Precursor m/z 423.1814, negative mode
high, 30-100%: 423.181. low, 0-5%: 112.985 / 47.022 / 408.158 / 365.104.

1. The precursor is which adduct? [M-H]-
2. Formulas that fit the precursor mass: C25H28O6 (+0.2 ppm), C18H28N6O4S (-1.4 ppm), C10H27ClF2N10O4 (+3.2 ppm); 71 CHNOPSFCl formulas within 5 ppm
3. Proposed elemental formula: C25H28O6
4. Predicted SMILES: COc1cc2oc3cc(O)c(CC=C(C)C)c(O)c3c(=O)c2c(CC=C(C)C)c1OC
5. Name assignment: Cowaxanthone B
6. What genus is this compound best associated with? Garcinia
7. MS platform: Orbitrap ID-X
8. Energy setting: 20% (normalized)
